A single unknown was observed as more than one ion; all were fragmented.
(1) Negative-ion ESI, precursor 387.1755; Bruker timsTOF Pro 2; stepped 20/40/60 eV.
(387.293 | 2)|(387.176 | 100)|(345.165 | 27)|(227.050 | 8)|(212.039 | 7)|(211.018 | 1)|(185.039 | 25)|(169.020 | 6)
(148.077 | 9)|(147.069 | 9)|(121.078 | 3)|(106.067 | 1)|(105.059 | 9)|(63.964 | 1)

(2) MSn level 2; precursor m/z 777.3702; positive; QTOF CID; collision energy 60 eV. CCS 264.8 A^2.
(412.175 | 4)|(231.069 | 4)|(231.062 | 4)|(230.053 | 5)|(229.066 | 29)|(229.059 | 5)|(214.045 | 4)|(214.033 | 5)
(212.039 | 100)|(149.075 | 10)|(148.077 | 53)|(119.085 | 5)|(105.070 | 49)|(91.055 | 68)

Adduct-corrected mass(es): 388.1828 from 387.1755 as [M-H]-, 388.1815 from 777.3702 as [2M+H]+.
1. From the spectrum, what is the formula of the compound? C21H28N2O3S
2. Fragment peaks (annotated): from the [2M+H]+ precursor, 212.039 C9H10NO3S+; 148.077 C6H14NOS+; 119.085 C9H11+; 105.070 C8H9+; 91.055 C7H7+
3. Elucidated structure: CC(=O)Nc1cc(S(=O)(=O)NCC(Cc2ccccc2)C(C)C)ccc1C
